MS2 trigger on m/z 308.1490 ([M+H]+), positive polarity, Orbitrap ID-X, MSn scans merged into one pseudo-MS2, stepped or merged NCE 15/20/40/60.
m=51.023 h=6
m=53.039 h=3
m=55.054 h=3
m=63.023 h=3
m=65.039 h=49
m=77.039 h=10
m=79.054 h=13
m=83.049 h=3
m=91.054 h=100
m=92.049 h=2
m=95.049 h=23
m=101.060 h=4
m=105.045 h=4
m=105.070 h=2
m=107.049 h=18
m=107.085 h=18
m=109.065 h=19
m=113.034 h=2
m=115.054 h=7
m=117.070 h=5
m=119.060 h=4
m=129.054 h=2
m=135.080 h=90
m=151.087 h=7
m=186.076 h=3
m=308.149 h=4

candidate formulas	C14H23F2NO2S (-0.1 ppm), C16H21NO5 (-0.8 ppm), C12H17F4N5 (-0.9 ppm); 13 CHNOPSFCl formulas within 5 ppm
formula	C16H21NO5
fragments	135.080 C9H11O+; 109.065 C7H9O+; 107.085 C8H11+; 107.049 C7H7O+; 95.049 C6H7O+; 91.054 C7H7+; 79.054 C6H7+; 65.039 C5H5+
name	rac-(2R,3R,5R)-5-{[(2-ethoxyphenyl)methyl]carbamoyl}-3-methyloxolane-2-carboxylic acid
smiles	CCOc1ccccc1CNC(=O)C1CC(C)C(C(=O)O)O1
